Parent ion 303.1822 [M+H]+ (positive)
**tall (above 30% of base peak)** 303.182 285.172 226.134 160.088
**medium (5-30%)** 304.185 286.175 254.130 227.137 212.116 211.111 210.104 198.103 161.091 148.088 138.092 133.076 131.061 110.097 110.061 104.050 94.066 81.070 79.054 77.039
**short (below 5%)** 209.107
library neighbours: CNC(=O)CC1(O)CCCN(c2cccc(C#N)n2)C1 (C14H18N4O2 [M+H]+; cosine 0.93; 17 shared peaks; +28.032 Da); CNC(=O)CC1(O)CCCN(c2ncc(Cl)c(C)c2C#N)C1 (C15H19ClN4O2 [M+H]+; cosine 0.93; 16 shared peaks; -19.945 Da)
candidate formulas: C16H22N4O2 (+2.1 ppm), C11H23ClN8 (+5.0 ppm), C15H26O6 (+6.6 ppm), C11H20F2N8 (-9.8 ppm); 16 CHNOPSFCl formulas within 10 ppm
formula: C16H22N4O2
groups: amide, alcohol, nitrile, pyridine, piperidine
smiles: N1(c2nc(C)cc(C)c2C#N)CCCC(O)(CC(=O)NC)C1
instrument: Bruker timsTOF Pro 2
collision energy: stepped 20/40/60 eV
ccs: 169.4
